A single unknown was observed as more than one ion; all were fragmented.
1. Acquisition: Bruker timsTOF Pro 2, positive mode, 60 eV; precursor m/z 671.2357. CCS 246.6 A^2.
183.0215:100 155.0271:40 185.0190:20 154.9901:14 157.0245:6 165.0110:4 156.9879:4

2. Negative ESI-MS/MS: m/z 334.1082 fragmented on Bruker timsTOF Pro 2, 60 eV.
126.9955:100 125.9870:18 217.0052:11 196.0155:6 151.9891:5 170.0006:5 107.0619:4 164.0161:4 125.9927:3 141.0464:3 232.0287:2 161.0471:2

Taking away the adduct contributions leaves 335.1142 from 671.2357 as [2M+H]+; 335.1155 from 334.1082 as [M-H]-.
{"formula": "C15H18ClN5O2", "fragments": "from the [2M+H]+ precursor, 183.0215 C9H8ClO2+; 165.0110 C9H6ClO+; 155.0271 C8H8ClO+; 154.9901 C7H4ClO2+", "name": "1-(4-chloro-2-ethoxybenzoyl)-3-(2H-1,2,3,4-tetrazol-5-yl)piperidine", "smiles": "Clc1ccc(C(=O)N2CCCC(c3nn[nH]n3)C2)c(OCC)c1"}
